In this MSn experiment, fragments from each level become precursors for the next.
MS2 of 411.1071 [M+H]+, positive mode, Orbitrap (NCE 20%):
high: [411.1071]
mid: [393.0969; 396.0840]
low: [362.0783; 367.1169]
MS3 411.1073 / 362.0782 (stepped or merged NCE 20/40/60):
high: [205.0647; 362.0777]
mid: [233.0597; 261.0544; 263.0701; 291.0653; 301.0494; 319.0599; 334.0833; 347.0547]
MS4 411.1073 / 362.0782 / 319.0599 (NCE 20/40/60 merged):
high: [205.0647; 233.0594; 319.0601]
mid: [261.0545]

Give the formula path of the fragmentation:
C22H19O8+, minus CH5O2 gives C21H14O6+, minus C2H3O gives C19H11O5+
Formula: C22H18O8
Np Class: Shikimates and Phenylpropanoids; Lignans; Arylnaphthalene and aryltetralin lignans
Name: Dehydropodophyllotoxin
Smiles: C1Oc2cc3c(O)c4c(c(-c5cc(OC)c(OC)c(OC)c5)c3cc2O1)C(=O)OC4
Reported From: Hernandia ovigera, Hernandia guianensis, among others
